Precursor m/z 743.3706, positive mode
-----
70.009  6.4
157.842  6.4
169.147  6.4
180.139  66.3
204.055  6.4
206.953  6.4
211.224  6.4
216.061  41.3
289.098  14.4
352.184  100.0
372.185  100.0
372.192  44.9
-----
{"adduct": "[2M+H]+", "formula": "C18H24F3N3O2", "fragments": "180.139 C11H18NO+", "smiles": "COc1ccc(NC(=O)N2CCCC2C2CCCCC2)c(C(F)(F)F)n1", "name": "2-cyclohexyl-N-[6-methoxy-2-(trifluoromethyl)pyridin-3-yl]pyrrolidine-1-carboxamide", "instrument": "Bruker timsTOF Pro 2", "collision_energy": "60 eV", "ccs": "244.9"}
